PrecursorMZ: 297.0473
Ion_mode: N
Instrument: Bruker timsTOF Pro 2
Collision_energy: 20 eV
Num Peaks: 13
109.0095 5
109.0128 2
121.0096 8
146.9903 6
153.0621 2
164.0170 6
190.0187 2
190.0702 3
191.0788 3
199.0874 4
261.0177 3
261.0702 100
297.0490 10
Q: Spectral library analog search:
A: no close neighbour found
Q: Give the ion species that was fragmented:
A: [M-H]-
Q: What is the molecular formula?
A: C13H15ClN2O2S
Q: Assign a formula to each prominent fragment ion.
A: 261.0702 C13H13N2O2S-; 191.0788 C11H13NS-; 164.0170 C8H6NOS-; 146.9903 C8H3OS-
Q: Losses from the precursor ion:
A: ClH (hydrogen chloride) to 261.0702
Q: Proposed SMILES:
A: NC(=O)C1CCCN1C(=O)C1CC1c1ccc(Cl)s1
Q: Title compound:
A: (2R)-1-[(1R,2R)-2-(5-chlorothiophen-2-yl)cyclopropanecarbonyl]pyrrolidine-2-carboxamide
